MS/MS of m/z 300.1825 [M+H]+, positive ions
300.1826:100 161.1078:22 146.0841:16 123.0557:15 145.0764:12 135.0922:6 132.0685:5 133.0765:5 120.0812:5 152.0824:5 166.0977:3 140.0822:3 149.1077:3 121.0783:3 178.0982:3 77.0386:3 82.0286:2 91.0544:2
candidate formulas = C8H23ClFN9 (+1.1 ppm), C16H21N5O (+2.0 ppm), C12H26FNO6 (+2.7 ppm), C10H23F2N5O3 (-5.6 ppm), C11H21F4N5 (+6.4 ppm); 17 CHNOPSFCl formulas within 10 ppm
formula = C16H21N5O
fragments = 161.1078 C10H13N2+, 146.0841 C9H10N2+, 145.0764 C9H9N2+, 135.0922 C8H11N2+, 133.0765 C8H9N2+, 132.0685 C8H8N2+, 123.0557 C6H7N2O+, 120.0812 C8H10N+
rdbe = 9
groups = methoxy; piperidine; pyrimidine
smiles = COc1nc(C)cc(N2CCCC(c3ccnc(C)n3)C2)n1
instrument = Bruker timsTOF Pro 2
collision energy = 20/40/60 eV combined
ccs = 168.9
